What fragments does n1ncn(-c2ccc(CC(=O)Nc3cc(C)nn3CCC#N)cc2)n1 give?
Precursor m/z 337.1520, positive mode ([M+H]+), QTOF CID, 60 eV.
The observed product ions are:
| m/z | rel. int. | ion |
|---|---|---|
| 77.040 | 28 | C6H5+ |
| 81.046 | 16 | C4H5N2+ |
| 97.064 | 9 |  |
| 98.072 | 51 | C4H8N3+ |
| 104.050 | 26 | C7H6N+ |
| 110.072 | 20 | C5H8N3+ |
| 131.061 | 100 |  |
| 134.072 | 4 | C7H8N3+ |
Collision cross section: 186.2
